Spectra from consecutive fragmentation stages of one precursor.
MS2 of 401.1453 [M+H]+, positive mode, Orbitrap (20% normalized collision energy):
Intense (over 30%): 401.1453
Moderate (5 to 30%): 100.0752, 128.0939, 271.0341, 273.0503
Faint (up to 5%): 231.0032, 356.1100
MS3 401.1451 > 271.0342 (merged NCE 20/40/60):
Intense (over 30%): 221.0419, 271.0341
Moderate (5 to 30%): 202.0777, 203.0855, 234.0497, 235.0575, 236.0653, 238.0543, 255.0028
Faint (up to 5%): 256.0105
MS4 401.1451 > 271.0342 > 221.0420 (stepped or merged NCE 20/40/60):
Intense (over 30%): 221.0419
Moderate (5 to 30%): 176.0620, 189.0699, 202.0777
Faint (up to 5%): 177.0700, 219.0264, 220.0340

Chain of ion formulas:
C22H26ClN2OS+ -(C6H14N2O)-> C16H12ClS+ -(CH3Cl)-> C15H9S+
formula	C22H25ClN2OS
name	Zuclopenthixol
smiles	Clc1ccc2c(c1)C(=CCCN1CCN(CCO)CC1)c1ccccc1S2
